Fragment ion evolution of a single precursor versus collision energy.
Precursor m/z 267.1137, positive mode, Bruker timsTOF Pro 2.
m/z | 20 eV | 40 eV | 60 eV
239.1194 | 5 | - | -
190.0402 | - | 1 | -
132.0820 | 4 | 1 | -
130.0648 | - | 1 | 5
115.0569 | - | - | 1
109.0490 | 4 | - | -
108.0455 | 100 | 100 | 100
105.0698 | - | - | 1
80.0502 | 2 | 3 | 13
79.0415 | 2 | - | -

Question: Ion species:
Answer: [M+H-NH3]+
Question: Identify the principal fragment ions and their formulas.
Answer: 108.0455 C6H6NO+; 80.0502 C5H6N+
Question: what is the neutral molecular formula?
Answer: C16H17N3O2
Question: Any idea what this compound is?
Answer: (3S)-2-(2-methyl-1H-pyrrole-3-carbonyl)-1,2,3,4-tetrahydroisoquinoline-3-carboxamide
Question: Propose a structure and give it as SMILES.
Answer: Cc1[nH]ccc1C(=O)N1Cc2ccccc2CC1C(N)=O
